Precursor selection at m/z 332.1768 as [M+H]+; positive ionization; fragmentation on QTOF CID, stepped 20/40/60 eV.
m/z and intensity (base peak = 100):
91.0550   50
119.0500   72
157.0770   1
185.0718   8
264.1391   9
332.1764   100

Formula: C21H21N3O
Annotated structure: O=C(c1cccc(Cn2ccnc2)c1)N1CCC(c2ccccc2)C1
